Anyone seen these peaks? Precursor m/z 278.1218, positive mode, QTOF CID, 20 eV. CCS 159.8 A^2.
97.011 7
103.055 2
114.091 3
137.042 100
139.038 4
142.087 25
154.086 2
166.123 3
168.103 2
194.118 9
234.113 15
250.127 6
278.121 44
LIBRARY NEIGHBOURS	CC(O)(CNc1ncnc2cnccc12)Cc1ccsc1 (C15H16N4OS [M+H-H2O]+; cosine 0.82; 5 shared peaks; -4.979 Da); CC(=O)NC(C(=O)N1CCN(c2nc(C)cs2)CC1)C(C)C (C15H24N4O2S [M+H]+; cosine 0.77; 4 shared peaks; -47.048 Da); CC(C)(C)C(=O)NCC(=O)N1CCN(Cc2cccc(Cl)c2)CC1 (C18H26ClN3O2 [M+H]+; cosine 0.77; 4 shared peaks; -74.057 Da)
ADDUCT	[M+H-H2O]+
NEUTRAL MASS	295.1242
FORMULA	C15H21NO3S
FRAGMENTS	250.127 C14H20NOS+; 194.118 C11H16NO2+; 142.087 C7H12NO2+; 137.042 C8H9S+; 97.011 C5H5S+
GROUPS	carboxylic acid, amide, pyrrolidine, thiophene
SMILES	CC(C)(CC(=O)O)CC(=O)N1CCCC1c1cccs1
